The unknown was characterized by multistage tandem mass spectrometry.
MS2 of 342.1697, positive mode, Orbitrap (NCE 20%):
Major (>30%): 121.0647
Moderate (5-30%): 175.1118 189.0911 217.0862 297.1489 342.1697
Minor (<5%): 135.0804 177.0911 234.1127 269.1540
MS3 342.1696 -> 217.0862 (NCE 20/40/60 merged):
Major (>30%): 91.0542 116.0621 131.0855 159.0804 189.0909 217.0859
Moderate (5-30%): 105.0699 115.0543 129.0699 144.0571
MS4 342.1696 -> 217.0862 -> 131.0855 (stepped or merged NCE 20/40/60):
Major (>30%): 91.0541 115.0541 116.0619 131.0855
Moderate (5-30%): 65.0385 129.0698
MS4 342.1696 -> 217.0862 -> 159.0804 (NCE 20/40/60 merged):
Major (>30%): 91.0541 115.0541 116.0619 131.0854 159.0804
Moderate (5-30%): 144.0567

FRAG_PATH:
C20H24NO4+ -(C7H11NO)-> C13H13O3+ -(C3H2O3)-> C10H11+
C20H24NO4+ -(C7H11NO)-> C13H13O3+ -(C2H2O2)-> C11H11O+
1. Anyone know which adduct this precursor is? [M+H]+
2. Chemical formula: C20H23NO4
3. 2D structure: COc1cccc(CNC(=O)COc2cccc3c2OC(C)(C)C3)c1
